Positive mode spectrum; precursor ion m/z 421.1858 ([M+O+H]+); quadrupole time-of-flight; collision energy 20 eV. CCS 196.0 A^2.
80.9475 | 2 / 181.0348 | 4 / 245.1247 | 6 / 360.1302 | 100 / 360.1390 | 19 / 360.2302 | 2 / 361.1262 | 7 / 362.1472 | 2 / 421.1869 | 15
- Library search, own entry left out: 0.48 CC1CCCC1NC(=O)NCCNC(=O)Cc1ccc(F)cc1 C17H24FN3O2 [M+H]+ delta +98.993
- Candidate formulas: C17H31F3O5S (-2.0 ppm), C16H29N4O6P (+2.8 ppm), C21H23F3N4O (+3.0 ppm), C11H30ClN8O4P (+4.9 ppm); 120 CHNOPSFCl formulas within 10 ppm
- Assigned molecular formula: C21H23F3N4O
- RDBE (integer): 11
- Tentative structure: CN(C)CCN(Cc1ccc(C(F)(F)F)cc1)C(=O)Cc1cn2ccccc2n1
